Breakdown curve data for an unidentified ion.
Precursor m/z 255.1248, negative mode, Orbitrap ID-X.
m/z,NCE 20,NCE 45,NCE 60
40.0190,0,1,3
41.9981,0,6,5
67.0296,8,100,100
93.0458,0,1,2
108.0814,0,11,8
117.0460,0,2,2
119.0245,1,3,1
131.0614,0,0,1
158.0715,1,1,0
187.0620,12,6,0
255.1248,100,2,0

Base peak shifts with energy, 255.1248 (C14H15N4O-) first, then 67.0296 (C3H3N2-) at the top of the ramp.
ADDUCT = [M-H]-
FRAGMENTS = 187.0620 C9H7N4O-, 67.0296 C3H3N2-
FORMULA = C14H16N4O
SMILES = O=C(Nc1ccncc1)c1ccnn1C1CCCC1
